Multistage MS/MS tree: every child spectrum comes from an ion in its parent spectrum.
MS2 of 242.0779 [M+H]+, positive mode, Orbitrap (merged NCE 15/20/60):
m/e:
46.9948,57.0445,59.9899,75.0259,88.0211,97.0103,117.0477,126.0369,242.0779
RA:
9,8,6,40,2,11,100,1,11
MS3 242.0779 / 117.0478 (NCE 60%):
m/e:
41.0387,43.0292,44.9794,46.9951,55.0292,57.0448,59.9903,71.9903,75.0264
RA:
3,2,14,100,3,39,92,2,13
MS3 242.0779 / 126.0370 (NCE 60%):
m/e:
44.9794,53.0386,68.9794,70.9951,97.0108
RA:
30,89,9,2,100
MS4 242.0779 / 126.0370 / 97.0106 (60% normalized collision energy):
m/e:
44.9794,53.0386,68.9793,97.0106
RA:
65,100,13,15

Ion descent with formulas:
C10H16N3S2+, minus C6H7NS gives C4H9N2S+
C10H16N3S2+, minus C4H8N2S gives C6H8NS+, minus CH3N gives C5H5S+
formula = C10H15N3S2
smiles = CCSC1=NCN(Cc2cccs2)CN1
